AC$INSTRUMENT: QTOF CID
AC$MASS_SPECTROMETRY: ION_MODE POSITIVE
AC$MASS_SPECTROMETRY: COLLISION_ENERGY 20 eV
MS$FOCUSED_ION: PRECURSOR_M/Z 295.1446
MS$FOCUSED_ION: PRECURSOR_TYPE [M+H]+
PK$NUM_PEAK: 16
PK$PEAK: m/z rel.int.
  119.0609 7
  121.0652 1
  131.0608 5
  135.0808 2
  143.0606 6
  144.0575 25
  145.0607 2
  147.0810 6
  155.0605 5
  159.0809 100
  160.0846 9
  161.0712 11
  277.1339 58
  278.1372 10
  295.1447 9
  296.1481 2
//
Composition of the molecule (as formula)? C18H18N2O2. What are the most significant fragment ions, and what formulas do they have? 277.1339 C18H17N2O+, 159.0809 C11H11O+, 144.0575 C10H8O+. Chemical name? 4-[4-hydroxy-2-(3-methoxyphenyl)pyrrolidin-1-yl]benzonitrile. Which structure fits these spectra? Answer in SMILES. COc1cccc(C2CC(O)CN2c2ccc(C#N)cc2)c1.
